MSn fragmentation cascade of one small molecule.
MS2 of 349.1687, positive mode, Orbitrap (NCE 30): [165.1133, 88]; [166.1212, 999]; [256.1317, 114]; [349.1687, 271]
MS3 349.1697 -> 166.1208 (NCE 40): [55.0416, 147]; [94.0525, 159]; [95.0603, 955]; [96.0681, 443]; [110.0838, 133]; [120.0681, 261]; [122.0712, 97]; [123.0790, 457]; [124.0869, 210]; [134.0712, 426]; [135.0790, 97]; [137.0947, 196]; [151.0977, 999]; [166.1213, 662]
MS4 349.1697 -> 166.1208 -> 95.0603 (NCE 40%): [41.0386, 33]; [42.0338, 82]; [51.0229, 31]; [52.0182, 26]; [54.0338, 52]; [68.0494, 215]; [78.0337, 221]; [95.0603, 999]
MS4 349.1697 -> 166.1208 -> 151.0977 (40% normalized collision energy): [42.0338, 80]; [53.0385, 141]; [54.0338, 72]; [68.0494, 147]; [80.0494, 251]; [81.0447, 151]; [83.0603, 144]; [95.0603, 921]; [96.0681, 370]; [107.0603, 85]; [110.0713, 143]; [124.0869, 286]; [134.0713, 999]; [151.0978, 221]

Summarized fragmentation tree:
C17H25N4O2S+ -(C9H11O2S)-> C8H14N4+ -(CH3)-> C7H11N4+
Which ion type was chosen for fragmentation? [M+H]+
Molecular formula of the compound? C17H24N4O2S
Write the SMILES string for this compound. Cc1cc(C)c(S(=O)(=O)Nc2c(C)nc(N(C)C)nc2C)cc1C
